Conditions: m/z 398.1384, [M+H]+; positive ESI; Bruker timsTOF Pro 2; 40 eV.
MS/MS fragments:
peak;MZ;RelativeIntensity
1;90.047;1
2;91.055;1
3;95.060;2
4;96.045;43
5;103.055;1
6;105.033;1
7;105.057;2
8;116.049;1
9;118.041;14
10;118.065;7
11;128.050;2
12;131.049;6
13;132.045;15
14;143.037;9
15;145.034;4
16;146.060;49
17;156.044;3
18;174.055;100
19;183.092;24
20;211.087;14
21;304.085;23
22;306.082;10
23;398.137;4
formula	C20H20ClN5O2
smiles	Cc1nn(CC(=O)NCc2ccc(C(=O)Nc3ccncc3)cc2)c(C)c1Cl
name	4-{[2-(4-chloro-3,5-dimethyl-1H-pyrazol-1-yl)acetamido]methyl}-N-(pyridin-4-yl)benzamide
